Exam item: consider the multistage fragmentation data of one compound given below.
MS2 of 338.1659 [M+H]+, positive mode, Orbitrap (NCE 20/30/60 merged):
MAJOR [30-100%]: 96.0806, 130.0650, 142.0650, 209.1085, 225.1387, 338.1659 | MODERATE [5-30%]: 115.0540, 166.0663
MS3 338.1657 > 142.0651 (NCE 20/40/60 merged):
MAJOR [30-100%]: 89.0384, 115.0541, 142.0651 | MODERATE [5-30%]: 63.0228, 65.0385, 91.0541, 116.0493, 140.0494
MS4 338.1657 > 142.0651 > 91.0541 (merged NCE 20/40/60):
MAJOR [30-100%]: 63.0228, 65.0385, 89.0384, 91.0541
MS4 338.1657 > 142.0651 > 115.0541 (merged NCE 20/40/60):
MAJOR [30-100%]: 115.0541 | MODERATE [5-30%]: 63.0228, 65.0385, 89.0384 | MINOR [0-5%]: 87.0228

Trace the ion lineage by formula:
C20H21FN3O+ -(C10H13FN2O)-> C10H8N+ -(C3HN)-> C7H7+
C20H21FN3O+ -(C10H13FN2O)-> C10H8N+ -(CHN)-> C9H7+
{"formula": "C20H20FN3O", "smiles": "C1(COc2ccc(F)cn2)CCN(Cc2ccnc3ccccc23)C1"}
